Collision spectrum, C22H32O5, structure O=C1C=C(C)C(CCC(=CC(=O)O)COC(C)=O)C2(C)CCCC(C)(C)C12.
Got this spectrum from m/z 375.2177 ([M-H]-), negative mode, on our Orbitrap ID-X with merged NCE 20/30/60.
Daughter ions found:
MZ,RA,annotation
59.014,100,C2H3O2-
71.050,23,C4H7O-
95.050,52,C6H7O-
101.061,20,C5H9O2-
113.061,78,C6H9O2-
115.040,11,C5H7O3-
157.051,29,C7H9O4-
189.128,38,C13H17O-
205.159,63,C14H21O-
217.159,12,C15H21O-
219.175,16,C15H23O-
289.216,32,C19H29O2-
313.216,8,C21H29O2-
315.195,9,C20H27O3-
331.226,19,C21H31O3-
375.215,63,C22H31O5-
